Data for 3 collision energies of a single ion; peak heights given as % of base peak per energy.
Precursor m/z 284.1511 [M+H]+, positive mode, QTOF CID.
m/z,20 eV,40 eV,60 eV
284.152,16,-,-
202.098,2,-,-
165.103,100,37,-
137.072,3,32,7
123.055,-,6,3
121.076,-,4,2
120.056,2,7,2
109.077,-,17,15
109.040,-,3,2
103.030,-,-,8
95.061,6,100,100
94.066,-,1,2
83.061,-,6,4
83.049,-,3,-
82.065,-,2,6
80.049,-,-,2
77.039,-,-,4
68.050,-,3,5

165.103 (C9H13N2O+) rules the low-energy spectrum, and 95.061 (C5H7N2+) rules the high-energy one.
1. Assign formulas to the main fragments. 165.103 C9H13N2O+, 137.072 C7H9N2O+, 109.077 C6H9N2+, 95.061 C5H7N2+
2. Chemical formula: C15H17N5O
3. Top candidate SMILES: Cn1cc(C2OCCCC2Nc2ccc(C#N)cn2)cn1
4. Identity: 6-{[(2R,3S)-2-(1-methyl-1H-pyrazol-4-yl)oxan-3-yl]amino}pyridine-3-carbonitrile
